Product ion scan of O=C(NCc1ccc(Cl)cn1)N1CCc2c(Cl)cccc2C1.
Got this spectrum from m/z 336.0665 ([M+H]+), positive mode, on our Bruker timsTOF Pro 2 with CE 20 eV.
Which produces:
m/z: 126.011 relInt: 0.10 label: C6H5ClN+ | m/z: 168.058 relInt: 0.66 label: C9H11ClN+ | m/z: 169.017 relInt: 1.00 label: C7H6ClN2O+ | m/z: 194.037 relInt: 0.03 label: C10H9ClNO+ |
m/z: 336.067 relInt: 0.02 label: C16H16Cl2N3O+
CCS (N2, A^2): 179.3
